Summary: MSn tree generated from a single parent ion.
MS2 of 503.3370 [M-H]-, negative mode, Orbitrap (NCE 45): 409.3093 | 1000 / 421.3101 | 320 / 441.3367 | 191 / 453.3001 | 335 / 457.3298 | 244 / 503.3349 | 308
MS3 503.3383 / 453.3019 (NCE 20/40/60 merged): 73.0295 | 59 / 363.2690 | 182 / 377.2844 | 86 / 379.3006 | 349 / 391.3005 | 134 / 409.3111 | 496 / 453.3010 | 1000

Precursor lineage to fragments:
C30H47O6-, minus CH6O2 gives C29H41O4-
Write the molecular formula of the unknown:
C30H48O6
Which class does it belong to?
Lipids and lipid-like molecules > Prenol lipids > Triterpenoids
Compound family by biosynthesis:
Terpenoids / Triterpenoids
Which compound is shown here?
arjungenin
Candidate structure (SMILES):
CC1(C)CCC2(C(=O)O)CCC3(C)C(=CCC4C5(C)CC(O)C(O)C(C)(CO)C5CCC43C)C2C1O
